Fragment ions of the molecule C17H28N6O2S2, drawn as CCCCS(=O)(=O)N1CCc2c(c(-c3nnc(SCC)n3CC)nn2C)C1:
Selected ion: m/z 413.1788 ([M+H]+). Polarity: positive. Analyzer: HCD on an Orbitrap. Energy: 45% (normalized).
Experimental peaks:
232.1557 <53>
235.0882 <30>
236.0962 <66> C10H14N5S+
262.1117 <70> C12H16N5S+
263.1182 <100>
264.1269 <43> C12H18N5S+
265.1240 <47> C11H17N6S+
277.1227 <11> C12H17N6S+
291.1388 <39> C13H19N6S+
293.1542 <53> C13H21N6S+
385.1472 <34> C15H25N6O2S2+
413.1789 <45> C17H29N6O2S2+
